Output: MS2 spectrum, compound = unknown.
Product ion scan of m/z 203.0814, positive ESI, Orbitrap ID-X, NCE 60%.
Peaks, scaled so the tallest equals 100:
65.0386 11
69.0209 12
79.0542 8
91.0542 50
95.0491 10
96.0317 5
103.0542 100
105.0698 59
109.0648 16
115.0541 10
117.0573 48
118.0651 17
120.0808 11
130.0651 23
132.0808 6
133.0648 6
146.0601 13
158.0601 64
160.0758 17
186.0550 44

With [M+H]+ as the ion type, we get M = 203.0814 - 1.0073 = 202.0741.
Mass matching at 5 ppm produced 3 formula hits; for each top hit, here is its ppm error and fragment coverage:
C11H10N2O2 -0.5 ppm, 100%
C8H14ClF3 +2.5 ppm, 0%
C6H11ClN6 +3.7 ppm, 4%
Under C11H10N2O2, m/z 91.0542 reads as C7H7+; under C6H11ClN6 it has no valid formula.
Highest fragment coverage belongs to C11H10N2O2, which deviates by -0.5 ppm and has RDBE 8.
Given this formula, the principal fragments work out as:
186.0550 C11H8NO2+, loss of ammonia (H3N)
109.0648 C7H9O+, loss of C4H2N2O
96.0317 C4H4N2O+, loss of C7H7O
95.0491 C6H7O+, loss of C5H4N2O
91.0542 C7H7+, loss of C4H4N2O2
79.0542 C6H7+, loss of C5H4N2O2
65.0386 C5H5+, loss of C6H6N2O2
Top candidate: Tolimidone, C11H10N2O2, SMILES c1c(C)cccc1Oc1cnc(=O)[nH]c1
Can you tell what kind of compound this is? Organooxygen compounds / Ethers
